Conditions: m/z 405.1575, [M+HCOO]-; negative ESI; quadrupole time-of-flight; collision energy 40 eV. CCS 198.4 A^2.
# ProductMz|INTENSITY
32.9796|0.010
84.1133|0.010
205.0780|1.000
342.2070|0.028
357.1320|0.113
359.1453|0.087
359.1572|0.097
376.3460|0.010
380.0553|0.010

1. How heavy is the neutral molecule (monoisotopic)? 360.1586
2. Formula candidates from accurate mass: C14H26F2O8 (-0.8 ppm), C21H20N4O2 (+1.9 ppm), C13H25ClN8S (-5.1 ppm); 77 CHNOPSFCl formulas within 10 ppm
3. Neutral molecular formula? C21H20N4O2
4. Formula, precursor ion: C22H21N4O4-
5. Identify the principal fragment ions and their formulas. 205.0780 C14H9N2-
6. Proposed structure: NC(=O)C1CCN(C(=O)c2cc(-c3ccncc3)nc3ccccc23)CC1
